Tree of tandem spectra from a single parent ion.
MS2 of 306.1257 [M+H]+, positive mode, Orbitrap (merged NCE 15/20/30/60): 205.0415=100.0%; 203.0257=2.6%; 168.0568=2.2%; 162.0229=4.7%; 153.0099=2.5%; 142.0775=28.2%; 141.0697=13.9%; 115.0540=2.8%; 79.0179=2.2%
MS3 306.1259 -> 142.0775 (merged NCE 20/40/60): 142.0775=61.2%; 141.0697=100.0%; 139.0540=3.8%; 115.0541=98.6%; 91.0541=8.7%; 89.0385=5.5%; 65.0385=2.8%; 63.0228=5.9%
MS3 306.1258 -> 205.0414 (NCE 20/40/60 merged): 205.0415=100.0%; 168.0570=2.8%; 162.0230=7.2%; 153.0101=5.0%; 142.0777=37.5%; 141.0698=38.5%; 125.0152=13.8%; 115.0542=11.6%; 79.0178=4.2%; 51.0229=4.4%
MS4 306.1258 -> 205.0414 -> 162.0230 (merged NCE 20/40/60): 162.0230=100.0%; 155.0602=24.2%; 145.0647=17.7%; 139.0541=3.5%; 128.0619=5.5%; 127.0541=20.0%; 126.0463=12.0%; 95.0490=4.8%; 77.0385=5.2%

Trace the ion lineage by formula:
C17H21ClNO2+ -(C6H11ClNO2)-> C11H10+
C17H21ClNO2+ -(C5H11NO)-> C12H10ClO+ -(C2H3O)-> C10H7Cl+
Formula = C17H20ClNO2
Smiles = Cc1c(Cl)cccc1-c1ccc(CNCC2CCCO2)o1
